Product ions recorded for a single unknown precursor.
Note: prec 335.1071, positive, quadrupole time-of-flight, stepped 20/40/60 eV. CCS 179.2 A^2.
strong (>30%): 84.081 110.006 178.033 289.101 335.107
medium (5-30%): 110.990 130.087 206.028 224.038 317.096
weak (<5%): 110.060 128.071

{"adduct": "[M+H]+", "formula": "C16H18N2O4S", "name": "(2R)-1-{2-[5-methyl-2-(thiophen-2-yl)-1,3-oxazol-4-yl]acetyl}piperidine-2-carboxylic acid", "smiles": "Cc1oc(-c2cccs2)nc1CC(=O)N1CCCCC1C(=O)O"}
